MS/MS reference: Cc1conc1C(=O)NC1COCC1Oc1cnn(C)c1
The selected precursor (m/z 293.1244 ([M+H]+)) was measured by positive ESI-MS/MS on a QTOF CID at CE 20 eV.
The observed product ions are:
ProductMz:
293.125 275.114 249.099 167.082 166.064 165.066 149.071 139.087 137.071 127.050 125.071 123.056 121.077 112.076 111.056 110.024 99.056
Abundance:
73.4 11.6 13.8 100.0 3.9 8.9 28.2 12.5 11.8 10.4 3.4 6.6 4.0 7.4 17.7 10.0 4.8
